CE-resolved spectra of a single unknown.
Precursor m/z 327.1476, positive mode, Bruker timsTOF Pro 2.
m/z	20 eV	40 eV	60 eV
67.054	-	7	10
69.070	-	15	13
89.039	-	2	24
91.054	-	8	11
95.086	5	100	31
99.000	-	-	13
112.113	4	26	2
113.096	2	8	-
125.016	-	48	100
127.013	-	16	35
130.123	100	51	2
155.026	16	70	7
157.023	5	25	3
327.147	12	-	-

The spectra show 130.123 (C7H16NO+) as the strongest signal at low energy, with 125.016 (C7H6Cl+) taking its place at high energy.
Which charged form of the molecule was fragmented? [M+H]+
Formula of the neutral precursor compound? C16H23ClN2O3
Resolved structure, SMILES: COc1cccc(Cl)c1CNC(=O)NCC1CCC(C)(C)O1
